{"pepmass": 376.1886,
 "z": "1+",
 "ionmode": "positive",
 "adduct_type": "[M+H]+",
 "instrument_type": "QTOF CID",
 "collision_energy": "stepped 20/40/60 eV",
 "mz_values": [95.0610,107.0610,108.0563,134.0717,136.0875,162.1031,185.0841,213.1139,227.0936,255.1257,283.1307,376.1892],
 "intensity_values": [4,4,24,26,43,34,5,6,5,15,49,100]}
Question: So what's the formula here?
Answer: C20H21N7O
Question: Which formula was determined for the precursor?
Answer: C20H22N7O+
Question: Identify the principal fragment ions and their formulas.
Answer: 283.1307 C14H15N6O+; 162.1031 C9H12N3+; 136.0875 C7H10N3+; 134.0717 C7H8N3+; 108.0563 C5H6N3+
Question: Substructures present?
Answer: amide; benzene ring
Question: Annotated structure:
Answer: N(C(=O)c1ccc(N2CCCN(c3cccnn3)CC2)nn1)c1ccccc1
Question: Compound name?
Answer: N-phenyl-6-[4-(pyridazin-3-yl)-1,4-diazepan-1-yl]pyridazine-3-carboxamide
